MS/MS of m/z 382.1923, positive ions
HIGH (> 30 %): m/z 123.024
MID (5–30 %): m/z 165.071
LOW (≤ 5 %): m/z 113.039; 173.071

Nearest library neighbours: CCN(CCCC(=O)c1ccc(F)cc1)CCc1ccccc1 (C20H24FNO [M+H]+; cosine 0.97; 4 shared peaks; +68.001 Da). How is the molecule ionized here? [M+H]+. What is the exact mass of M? 381.1853. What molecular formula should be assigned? C22H24FN3O2. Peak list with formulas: 165.071 C10H10FO+; 123.024 C7H4FO+. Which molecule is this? Benperidol. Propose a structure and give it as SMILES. O=C(CCCN1CCC(n2c(=O)[nH]c3ccccc32)CC1)c1ccc(F)cc1. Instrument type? Orbitrap ID-X. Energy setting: NCE 60.
